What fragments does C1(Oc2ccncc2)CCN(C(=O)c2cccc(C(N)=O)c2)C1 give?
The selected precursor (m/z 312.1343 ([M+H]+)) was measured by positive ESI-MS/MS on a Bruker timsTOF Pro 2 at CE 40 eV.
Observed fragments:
- big peaks (30-100%): 96.045 148.040
- mid-size peaks (5-30%): 92.050 103.019 120.045
CCS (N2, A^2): 165.6
